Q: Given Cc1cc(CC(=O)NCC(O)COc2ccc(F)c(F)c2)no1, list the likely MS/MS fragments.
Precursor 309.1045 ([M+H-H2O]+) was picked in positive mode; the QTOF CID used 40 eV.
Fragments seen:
M/Z	I	label
96.046	24
101.039	47
121.045	36	C8H6F+
124.040	64	C6H6NO2+
127.037	22
141.051	100	C8H7F2+
151.037	38	C9H5F2+
169.048	32	C9H7F2O+
